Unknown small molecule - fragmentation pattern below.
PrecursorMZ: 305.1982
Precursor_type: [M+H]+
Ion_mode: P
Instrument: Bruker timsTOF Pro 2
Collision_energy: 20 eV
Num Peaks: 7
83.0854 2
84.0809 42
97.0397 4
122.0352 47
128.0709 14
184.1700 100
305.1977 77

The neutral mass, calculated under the [M+H]+ assumption, is 305.1982 - 1.0073 = 304.1909 Da.
Formula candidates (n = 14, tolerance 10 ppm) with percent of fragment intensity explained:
C14H29N2O3P -2.2 ppm, 100%
C15H29ClN2O2 -2.7 ppm, 98%
C16H24N4O2 +3.3 ppm, 100%
C11H25ClN8 +6.1 ppm, 93%
Fragment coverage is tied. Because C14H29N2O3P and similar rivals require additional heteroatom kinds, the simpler C16H24N4O2 is chosen (+3.3 ppm; RDBE 7).
Can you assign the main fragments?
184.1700 C11H22NO+, loss of C5H3N3O
128.0709 C6H10NO2+, loss of C10H15N3
122.0352 C5H4N3O+, loss of C11H21NO
97.0397 C4H5N2O+, loss of C12H20N2O
84.0809 C5H10N+, loss of C11H15N3O2; tetrahydropyridinium (piperidine type)
Fragmentation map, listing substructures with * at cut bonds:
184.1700 *N1CCC(OCC2CCCC2)CC1
128.0709 *OC1CCN(C(*)=O)CC1
122.0352 *C(=O)Nc1ccncn1
84.0809 *C1CCN(*)CC1
Confirmed: O=C(Nc1ccncn1)N1CCC(OCC2CCCC2)CC1 (C16H24N4O2).
